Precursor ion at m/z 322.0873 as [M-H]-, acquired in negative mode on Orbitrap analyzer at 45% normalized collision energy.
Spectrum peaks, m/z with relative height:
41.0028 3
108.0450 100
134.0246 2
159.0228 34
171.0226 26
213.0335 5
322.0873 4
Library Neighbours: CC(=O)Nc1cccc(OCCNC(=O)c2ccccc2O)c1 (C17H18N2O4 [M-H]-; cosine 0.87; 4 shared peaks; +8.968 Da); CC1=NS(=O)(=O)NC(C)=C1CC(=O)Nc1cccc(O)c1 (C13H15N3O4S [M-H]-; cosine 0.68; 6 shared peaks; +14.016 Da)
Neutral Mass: 323.0940
Formula: C14H17N3O4S
Fragments: 213.0335 C8H9N2O3S-; 171.0226 C6H7N2O2S-; 159.0228 C5H7N2O2S-; 108.0450 C6H6NO-
Smiles: CC1=NS(=O)(=O)NC(C)=C1CCC(=O)Nc1ccc(O)cc1
